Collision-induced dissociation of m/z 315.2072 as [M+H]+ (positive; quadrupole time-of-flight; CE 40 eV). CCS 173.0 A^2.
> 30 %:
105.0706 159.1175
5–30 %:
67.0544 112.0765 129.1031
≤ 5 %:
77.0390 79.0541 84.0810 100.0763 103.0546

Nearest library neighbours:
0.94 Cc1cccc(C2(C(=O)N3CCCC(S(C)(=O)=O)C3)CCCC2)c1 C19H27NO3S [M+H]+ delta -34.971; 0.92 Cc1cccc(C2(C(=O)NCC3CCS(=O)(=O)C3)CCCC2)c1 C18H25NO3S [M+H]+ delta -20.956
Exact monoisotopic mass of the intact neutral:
314.1994
Candidate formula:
C19H26N2O2
Substructures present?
amide, benzene ring, piperidine
Structure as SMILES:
Cc1cccc(C2(C(=O)N3CCCC(C(N)=O)C3)CCCC2)c1
